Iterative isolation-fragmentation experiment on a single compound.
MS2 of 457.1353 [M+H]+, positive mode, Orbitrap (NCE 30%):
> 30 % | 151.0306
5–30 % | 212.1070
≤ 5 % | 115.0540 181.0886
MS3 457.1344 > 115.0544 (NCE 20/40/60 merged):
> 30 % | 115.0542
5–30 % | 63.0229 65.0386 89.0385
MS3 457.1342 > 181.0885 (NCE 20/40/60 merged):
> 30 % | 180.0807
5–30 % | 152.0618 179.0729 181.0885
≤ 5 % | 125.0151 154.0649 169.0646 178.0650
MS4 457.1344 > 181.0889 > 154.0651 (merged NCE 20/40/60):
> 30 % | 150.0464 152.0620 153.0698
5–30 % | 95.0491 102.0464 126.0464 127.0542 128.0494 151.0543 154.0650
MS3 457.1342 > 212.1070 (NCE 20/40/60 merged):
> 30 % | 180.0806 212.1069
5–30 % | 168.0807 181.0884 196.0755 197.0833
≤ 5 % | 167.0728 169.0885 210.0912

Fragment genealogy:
C24H26ClN2O3S+ -(C15H19ClN2O3S)-> C9H7+
{"formula": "C24H25ClN2O3S", "class": "Sulfanilides", "name": "kn-92", "smiles": "COc1ccc(S(=O)(=O)Nc2ccccc2CN(C)CC=Cc2ccc(Cl)cc2)cc1"}
